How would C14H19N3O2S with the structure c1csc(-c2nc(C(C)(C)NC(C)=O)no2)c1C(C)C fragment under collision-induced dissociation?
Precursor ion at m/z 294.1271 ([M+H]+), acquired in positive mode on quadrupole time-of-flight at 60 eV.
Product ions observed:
m/z (Th)  Relative intensity
153.0375  18.0
135.0269  65.0
134.0190  14.0
125.0427  25.2
125.0063  17.8
120.0575  19.7
97.0111  55.0
91.0548  100.0
